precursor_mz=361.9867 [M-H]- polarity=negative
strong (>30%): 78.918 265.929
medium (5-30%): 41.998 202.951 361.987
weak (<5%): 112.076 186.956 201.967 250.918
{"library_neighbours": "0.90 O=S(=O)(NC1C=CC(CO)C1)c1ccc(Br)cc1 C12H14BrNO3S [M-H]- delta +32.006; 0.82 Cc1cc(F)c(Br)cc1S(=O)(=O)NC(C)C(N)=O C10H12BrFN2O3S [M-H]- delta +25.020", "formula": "C13H15BrFNO3S", "precursor_ion": "C13H14BrFNO3S-", "fragments": "112.076 C6H10NO-, 78.918 Br-, 41.998 CNO-", "smiles": "Brc1cc(S(=O)(=O)NC(=O)C2CC2(C)C)cc(C)c1F", "instrument": "Orbitrap ID-X", "collision_energy": "NCE 45%"}
